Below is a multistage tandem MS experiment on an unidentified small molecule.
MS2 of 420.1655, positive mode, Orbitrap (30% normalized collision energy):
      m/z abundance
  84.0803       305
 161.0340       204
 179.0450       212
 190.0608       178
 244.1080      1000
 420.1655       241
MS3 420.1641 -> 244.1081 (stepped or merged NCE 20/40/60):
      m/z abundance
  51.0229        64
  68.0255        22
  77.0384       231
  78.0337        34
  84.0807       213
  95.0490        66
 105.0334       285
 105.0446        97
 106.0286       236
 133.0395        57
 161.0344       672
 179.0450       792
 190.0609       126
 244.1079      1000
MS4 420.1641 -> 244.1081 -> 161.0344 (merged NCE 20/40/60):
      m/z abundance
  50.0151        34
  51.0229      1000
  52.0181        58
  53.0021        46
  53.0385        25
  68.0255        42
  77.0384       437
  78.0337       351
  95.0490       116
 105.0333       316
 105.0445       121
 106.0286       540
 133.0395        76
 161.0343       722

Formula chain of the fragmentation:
C20H21F3N5O2+ -(C7H7F3N2)-> C13H14N3O2+ -(C5H9N)-> C8H5N2O2+
Precursor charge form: [M+H]+
Suggest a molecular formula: C20H20F3N5O2
Which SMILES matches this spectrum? C1C(N(C)c2ncccc2C(F)(F)F)CCCN1C(=O)c1cc(-c2ccco2)[nH]n1
